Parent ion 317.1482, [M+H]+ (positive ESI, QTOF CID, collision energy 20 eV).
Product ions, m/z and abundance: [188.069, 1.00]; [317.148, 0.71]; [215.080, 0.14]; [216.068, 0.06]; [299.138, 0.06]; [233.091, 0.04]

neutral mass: 316.1399
precursor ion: C15H20F3N2O2+
fragments: 299.138 C15H18F3N2O+; 233.091 C10H12F3N2O+; 215.080 C10H10F3N2+; 188.069 C9H9F3N+
neutral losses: H2O (water) to 299.138
formula: C15H19F3N2O2
rdbe: 6
groups: amide; alcohol; pyridine; trifluoromethyl
smiles: CC(C)(C(=O)NC1CC(CO)C1)c1cccc(C(F)(F)F)n1
name: 2-methyl-N-[(1r,3r)-3-(hydroxymethyl)cyclobutyl]-2-[6-(trifluoromethyl)pyridin-2-yl]propanamide
